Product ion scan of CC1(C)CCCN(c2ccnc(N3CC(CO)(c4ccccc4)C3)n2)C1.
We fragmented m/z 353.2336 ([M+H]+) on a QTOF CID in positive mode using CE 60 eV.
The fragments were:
91.0547		11
123.0669		22
128.0622		6
129.0699		8
135.0669		11
190.1344		8
219.1607		100
231.1609		6
Ion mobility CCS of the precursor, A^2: 193.6
